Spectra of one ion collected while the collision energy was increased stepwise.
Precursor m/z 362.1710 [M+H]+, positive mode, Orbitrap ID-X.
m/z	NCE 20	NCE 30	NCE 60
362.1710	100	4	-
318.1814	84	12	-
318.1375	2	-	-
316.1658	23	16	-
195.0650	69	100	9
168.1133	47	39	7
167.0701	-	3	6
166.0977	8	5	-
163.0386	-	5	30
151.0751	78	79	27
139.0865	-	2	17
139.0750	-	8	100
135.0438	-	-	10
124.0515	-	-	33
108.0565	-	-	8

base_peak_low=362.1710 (C18H24N3O5+); base_peak_high=139.0750 (C8H11O2+)
FRAGMENTS: 318.1814 C17H24N3O3+, 316.1658 C17H22N3O3+, 195.0650 C10H11O4+, 168.1133 C8H14N3O+, 163.0386 C9H7O3+, 151.0751 C9H11O2+, 139.0865 C7H11N2O+, 139.0750 C8H11O2+
FORMULA: C18H23N3O5
SMILES: COc1cc(OC)cc(C(C(=O)O)N2CCCC(c3nc(C)no3)C2)c1
NAME: 2-(3,5-dimethoxyphenyl)-2-[3-(3-methyl-1,2,4-oxadiazol-5-yl)piperidin-1-yl]acetic acid
